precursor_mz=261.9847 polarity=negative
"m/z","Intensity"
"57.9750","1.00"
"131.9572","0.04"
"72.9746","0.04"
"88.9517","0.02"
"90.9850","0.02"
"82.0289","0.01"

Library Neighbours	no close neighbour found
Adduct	[M-H]-
Formula	C8H9NO5S2
Precursor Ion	C8H8NO5S2-
Groups	carboxylic acid; lactam; thioether
Smiles	C(CC(C(=O)O)N1C(=O)CSC1=S)C(=O)O
Instrument	Orbitrap ID-X
Collision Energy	NCE 60
